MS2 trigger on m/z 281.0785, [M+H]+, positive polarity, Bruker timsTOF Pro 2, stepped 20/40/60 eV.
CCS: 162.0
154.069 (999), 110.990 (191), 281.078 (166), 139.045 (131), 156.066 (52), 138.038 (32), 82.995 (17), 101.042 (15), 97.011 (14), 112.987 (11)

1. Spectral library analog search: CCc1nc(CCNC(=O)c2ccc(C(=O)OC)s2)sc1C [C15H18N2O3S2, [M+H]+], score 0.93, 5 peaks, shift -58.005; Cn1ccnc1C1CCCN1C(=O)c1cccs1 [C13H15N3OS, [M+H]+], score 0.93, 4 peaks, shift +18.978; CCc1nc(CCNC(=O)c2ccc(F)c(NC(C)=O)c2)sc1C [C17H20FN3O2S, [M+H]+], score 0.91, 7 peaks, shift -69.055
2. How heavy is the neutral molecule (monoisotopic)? 280.0704
3. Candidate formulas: C13H8N6O2 (+1.2 ppm), C13H16N2OS2 (+2.9 ppm), C9H16N2O6S (-6.0 ppm); 48 CHNOPSFCl formulas within 10 ppm
4. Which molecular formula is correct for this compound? C13H16N2OS2
5. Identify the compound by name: N-[2-(4-ethyl-5-methyl-1,3-thiazol-2-yl)ethyl]thiophene-2-carboxamide
6. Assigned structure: CCc1nc(CCNC(=O)c2cccs2)sc1C
